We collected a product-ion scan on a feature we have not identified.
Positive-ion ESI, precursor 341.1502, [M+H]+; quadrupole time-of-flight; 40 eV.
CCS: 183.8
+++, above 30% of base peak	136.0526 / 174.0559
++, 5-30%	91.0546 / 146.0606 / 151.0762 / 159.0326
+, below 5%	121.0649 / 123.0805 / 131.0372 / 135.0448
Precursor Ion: C19H21N2O4+
Formula: C19H20N2O4
Rdbe: 11
Smiles: COc1ccc2[nH]cc(C(=O)NCc3cccc(OC)c3OC)c2c1
Name: N-[(2,3-dimethoxyphenyl)methyl]-5-methoxy-1H-indole-3-carboxamide
